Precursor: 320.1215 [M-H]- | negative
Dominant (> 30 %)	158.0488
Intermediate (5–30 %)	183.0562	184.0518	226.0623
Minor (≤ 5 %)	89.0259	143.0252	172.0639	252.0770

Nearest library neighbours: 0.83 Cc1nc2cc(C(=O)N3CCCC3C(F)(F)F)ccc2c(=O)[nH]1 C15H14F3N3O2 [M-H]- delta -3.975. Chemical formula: C16H17F2N3O2. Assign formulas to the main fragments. 226.0623 C12H8N3O2-; 184.0518 C10H6N3O-; 158.0488 C9H6N2O-. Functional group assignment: amide, benzene ring, pyrimidine. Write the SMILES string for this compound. Cc1nc2cc(C(=O)N(CC(F)F)C3CCC3)ccc2c(=O)[nH]1. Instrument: Bruker timsTOF Pro 2. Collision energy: 60 eV. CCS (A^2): 176.9.
